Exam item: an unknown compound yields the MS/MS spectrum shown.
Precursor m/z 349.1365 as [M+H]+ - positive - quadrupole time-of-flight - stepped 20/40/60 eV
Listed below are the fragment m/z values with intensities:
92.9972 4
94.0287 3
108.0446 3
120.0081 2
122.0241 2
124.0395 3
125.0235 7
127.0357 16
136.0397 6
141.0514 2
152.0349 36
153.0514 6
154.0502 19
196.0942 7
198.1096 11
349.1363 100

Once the [M+H]+ adduct is accounted for, M = 349.1365 - 1.0073 = 348.1292 Da.
Mass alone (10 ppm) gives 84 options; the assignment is C18H18F2N2O3, error +1.9 ppm, RDBE 10.
Formulas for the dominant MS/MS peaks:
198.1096 C11H14F2N+, loss of C7H5NO3
196.0942 C11H12F2N+, loss of C7H7NO3
154.0502 C7H8NO3+, loss of C11H11F2N
152.0349 C7H6NO3+, loss of C11H13F2N
127.0357 C7H5F2+, loss of C11H14N2O3
Fragment-to-structure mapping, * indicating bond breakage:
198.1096 *N1CCC(c2c(F)cccc2F)CC1
196.0942 *N1CCC(c2c(F)cccc2F)CC1
154.0502 *C(=O)c1c[nH]c(=O)cc1OC
152.0349 *C(=O)c1c[nH]c(=O)cc1OC
Confirmed: COc1cc(=O)[nH]cc1C(=O)N1CCC(c2c(F)cccc2F)CC1 (C18H18F2N2O3).
